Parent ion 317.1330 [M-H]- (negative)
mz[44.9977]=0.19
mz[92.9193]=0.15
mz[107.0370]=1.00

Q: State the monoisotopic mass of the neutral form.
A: 318.1402
Q: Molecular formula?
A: C17H22N2O2S
Q: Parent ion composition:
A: C17H21N2O2S-
Q: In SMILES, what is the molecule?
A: CCOc1ccc(NC(=O)NCC(C)(C)c2ccsc2)cc1
Q: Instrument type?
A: Orbitrap ID-X
Q: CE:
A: NCE 60%
